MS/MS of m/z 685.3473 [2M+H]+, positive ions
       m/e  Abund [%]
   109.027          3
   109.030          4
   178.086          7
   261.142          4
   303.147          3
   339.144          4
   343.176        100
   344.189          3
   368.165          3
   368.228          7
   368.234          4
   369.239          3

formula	C18H22N4O3
groups	amide; pyrrolidine; furan; pyrimidine
smiles	Cc1occc1C(=O)N1CCC(c2cc(O)nc(N3CCCC3)n2)C1
name	6-[1-(2-methylfuran-3-carbonyl)pyrrolidin-3-yl]-2-(pyrrolidin-1-yl)pyrimidin-4-ol
instrument	Bruker timsTOF Pro 2
collision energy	stepped 20/40/60 eV
ccs	258.2
